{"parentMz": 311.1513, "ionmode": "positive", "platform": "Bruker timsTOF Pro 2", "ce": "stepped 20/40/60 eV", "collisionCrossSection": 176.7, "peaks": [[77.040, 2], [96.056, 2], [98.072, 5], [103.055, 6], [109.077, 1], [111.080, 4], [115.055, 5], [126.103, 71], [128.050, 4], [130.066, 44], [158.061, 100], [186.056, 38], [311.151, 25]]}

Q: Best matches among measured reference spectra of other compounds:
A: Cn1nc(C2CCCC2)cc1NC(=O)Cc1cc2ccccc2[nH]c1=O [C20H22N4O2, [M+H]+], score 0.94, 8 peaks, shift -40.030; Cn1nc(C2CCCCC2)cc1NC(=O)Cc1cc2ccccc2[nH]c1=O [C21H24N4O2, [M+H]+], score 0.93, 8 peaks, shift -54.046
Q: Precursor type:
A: [M+H]+
Q: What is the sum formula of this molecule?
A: C17H18N4O2
Q: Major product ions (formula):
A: 186.056 C11H8NO2+; 158.061 C10H8NO+; 130.066 C9H8N+; 126.103 C6H12N3+; 98.072 C4H8N3+
Q: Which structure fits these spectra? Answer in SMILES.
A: n1(C)nc(CC)cc1NC(=O)Cc1cc2ccccc2[nH]c1=O
